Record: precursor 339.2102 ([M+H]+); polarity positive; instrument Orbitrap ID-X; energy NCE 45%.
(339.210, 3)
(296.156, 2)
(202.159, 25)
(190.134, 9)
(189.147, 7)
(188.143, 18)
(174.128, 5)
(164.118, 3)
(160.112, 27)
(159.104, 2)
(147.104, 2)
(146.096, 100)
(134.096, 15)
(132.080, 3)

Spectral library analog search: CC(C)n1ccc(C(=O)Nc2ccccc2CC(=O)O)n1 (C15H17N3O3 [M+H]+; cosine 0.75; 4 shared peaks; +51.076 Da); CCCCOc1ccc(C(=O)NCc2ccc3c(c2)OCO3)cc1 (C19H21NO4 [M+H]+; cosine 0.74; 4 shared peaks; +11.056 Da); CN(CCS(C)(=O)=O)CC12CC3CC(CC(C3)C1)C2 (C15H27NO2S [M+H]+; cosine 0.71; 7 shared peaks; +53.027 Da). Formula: C18H30N2O2S. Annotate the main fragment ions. 202.159 C14H20N+; 188.143 C13H18N+; 174.128 C12H16N+; 160.112 C11H14N+; 146.096 C10H12N+; 134.096 C9H12N+; 132.080 C9H10N+. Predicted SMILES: CCCN1CCCc2cc(CCNS(=O)(=O)CC(C)C)ccc21.
